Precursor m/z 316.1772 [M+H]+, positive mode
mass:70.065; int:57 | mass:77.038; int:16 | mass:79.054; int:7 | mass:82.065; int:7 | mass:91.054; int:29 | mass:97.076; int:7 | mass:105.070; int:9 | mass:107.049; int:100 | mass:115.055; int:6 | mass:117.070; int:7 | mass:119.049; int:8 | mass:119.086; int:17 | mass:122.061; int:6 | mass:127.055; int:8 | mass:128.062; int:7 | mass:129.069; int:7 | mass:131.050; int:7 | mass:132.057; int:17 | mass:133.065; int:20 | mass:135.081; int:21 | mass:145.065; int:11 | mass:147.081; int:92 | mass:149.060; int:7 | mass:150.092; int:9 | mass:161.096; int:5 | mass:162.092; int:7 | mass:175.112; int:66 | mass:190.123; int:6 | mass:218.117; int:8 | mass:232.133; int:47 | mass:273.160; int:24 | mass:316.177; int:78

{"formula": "C16H21N5O2", "precursor_ion": "C16H22N5O2+", "fragments": "175.112 C12H15O+; 147.081 C10H11O+; 107.049 C7H7O+", "smiles": "CCOc1ccc(C2CCCN2C(=O)Cn2nnnc2C)cc1", "instrument": "Bruker timsTOF Pro 2", "collision_energy": "stepped 20/40/60 eV", "ccs": "181.1"}
